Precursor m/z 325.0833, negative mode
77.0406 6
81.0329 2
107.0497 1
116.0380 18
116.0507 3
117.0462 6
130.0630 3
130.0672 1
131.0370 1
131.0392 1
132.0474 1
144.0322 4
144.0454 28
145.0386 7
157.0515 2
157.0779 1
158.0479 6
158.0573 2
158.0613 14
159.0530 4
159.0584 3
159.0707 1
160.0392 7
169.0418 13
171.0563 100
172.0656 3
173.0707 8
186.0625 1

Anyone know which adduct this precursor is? [M-H]-. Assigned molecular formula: C17H14N2O5. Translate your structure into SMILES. O=C1c2ccccc2N2C(=O)CCC2(C(=O)O)N1Cc1ccco1. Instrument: Bruker timsTOF Pro 2. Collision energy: 60 eV. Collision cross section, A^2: 173.0.
